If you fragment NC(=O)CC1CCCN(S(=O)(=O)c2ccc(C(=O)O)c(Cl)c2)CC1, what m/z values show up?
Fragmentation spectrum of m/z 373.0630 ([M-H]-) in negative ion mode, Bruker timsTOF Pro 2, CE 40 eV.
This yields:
pic 329.0722 intensité 13 [C14H18ClN2O3S-]; pic 312.0466 intensité 4 [C14H15ClNO3S-]; pic 286.0674 intensité 43 [C13H17ClNO2S-]; pic 189.9737 intensité 100 [C6H5ClNO2S-]; pic 174.9628 intensité 88 [C6H4ClO2S-]; pic 126.9955 intensité 3 [C6H4ClO-]; pic 126.0118 intensité 10; pic 111.0007 intensité 8 [C6H4Cl-]
CCS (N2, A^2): 175.3
